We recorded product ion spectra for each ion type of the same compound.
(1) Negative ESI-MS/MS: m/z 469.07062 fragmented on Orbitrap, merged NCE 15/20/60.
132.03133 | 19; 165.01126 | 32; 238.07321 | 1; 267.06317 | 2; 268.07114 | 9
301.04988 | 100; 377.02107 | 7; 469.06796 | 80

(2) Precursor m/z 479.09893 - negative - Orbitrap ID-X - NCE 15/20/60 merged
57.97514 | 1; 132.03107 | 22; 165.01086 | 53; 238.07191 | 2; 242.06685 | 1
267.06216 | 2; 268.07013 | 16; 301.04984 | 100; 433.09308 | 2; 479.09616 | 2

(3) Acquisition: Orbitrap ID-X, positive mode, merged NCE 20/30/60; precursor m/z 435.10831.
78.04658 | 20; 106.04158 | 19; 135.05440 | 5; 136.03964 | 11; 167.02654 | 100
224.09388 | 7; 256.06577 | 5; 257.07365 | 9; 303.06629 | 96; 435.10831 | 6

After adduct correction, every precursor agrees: 434.1012 from 469.07062 as [M+Cl]-, 434.1007 from 479.09893 as [M+HCOO]-, 434.1010 from 435.10831 as [M+H]+.
Question: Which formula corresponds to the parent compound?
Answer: C17H18N6O6S
Question: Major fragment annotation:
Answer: from the [M+H]+ precursor, 303.06629 C12H11N6O2S+, 256.06577 C12H10N5S+, 136.03964 C7H6NO2+, 106.04158 C7H6O+, 78.04658 C6H6+
Question: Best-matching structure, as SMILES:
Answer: n1(C2OC(CO)C(O)C2O)cnc2c(SCc3ccc([N+](=O)[O-])cc3)nc(N)nc21
Question: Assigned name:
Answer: NBTGR
